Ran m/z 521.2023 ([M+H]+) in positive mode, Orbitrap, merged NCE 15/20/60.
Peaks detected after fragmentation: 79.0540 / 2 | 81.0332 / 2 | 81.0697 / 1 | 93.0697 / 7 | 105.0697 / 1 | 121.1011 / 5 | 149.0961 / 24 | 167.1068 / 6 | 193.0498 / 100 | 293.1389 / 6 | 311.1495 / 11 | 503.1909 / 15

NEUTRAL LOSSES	H2O (water) to 503.1909
FORMULA	C26H32O11
SMILES	Cc1cc(=O)c2c(O)cc(OC3OC(COC(=O)C4=CCC(C(C)(C)O)CC4)C(O)C(O)C3O)cc2o1
NAME	cypellocarpin C
MAIN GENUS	Eucalyptus
